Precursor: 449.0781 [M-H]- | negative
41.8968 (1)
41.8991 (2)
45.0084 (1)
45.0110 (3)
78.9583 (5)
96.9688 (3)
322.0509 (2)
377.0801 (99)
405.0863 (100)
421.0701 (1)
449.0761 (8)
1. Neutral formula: C17H16FN6O6P
2. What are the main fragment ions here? 405.0863 C16H15FN6O4P-
3. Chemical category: Phenylpyridines
4. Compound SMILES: Cn1nnc(-c2ccc(-c3ccc(N4CC(COP(=O)(O)O)OC4=O)cc3F)cn2)n1
5. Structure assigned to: Tedizolid phosphate
6. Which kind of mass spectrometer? Orbitrap ID-X
7. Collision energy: NCE 15
